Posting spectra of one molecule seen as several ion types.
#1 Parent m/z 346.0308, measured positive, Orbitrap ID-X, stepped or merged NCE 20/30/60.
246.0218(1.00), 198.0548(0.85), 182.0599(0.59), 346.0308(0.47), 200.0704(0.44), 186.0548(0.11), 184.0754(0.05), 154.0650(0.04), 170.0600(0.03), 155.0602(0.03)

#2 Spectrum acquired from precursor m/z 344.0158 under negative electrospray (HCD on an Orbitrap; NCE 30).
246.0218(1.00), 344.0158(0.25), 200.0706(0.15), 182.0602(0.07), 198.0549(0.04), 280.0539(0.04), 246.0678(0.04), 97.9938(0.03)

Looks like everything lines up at 345.0235 from 346.0308 as [M+H]+; 345.0231 from 344.0158 as [M-H]- neutral.
- Suggest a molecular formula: C15H11N3O3S2
- What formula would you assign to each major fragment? from the [M-H]- precursor, 246.0218 C12H8NO3S-, 182.0602 C12H8NO-, 97.9938 C3H2N2S-
- SMILES: CN1C(=O)c2cccc3c(S(=O)(=O)Nc4nccs4)ccc1c23
- Proposed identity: 1-methyl-2-oxo-N-(1,3-thiazol-2-yl)-1,2-dihydrobenzo[cd]indole-6-sulfonamide
